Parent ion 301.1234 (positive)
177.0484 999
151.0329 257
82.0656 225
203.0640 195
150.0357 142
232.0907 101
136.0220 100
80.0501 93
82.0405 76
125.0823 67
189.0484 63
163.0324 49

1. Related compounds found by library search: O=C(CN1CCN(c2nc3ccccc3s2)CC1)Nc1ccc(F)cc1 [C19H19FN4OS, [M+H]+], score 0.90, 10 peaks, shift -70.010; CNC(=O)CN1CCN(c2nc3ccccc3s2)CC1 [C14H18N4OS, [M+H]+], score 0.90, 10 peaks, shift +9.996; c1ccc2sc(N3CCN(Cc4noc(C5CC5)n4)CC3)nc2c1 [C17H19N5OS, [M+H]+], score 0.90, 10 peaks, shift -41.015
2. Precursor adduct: [M+H]+
3. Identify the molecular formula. C14H16N6S
4. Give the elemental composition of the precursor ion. C14H17N6S+
5. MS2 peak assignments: 232.0907 C12H14N3S+; 203.0640 C11H11N2S+; 177.0484 C9H9N2S+; 151.0329 C7H7N2S+; 136.0220 C7H6NS+; 82.0656 C5H8N+; 82.0405 C3H4N3+; 80.0501 C5H6N+
6. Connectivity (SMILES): c1ccc2sc(N3CCN(Cc4nc[nH]n4)CC3)nc2c1
7. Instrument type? Bruker timsTOF Pro 2
8. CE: 40 eV
9. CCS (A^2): 171.9
